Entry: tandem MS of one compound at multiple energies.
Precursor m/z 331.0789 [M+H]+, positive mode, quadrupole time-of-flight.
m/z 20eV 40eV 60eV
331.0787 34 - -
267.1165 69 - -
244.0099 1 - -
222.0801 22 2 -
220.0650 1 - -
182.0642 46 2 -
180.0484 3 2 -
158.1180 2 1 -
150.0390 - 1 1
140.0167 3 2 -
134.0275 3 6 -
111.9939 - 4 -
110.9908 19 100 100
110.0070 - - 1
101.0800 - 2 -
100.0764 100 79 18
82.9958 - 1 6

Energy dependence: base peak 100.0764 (C5H10NO+) at low CE -> 110.9908 (C5H3OS+) at high CE.
{"fragments": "182.0642 C9H12NOS+; 110.9908 C5H3OS+; 100.0764 C5H10NO+", "formula": "C13H18N2O4S2", "smiles": "O=C(c1cccs1)N1CC(CS(=O)(=O)N2CCOCC2)C1"}
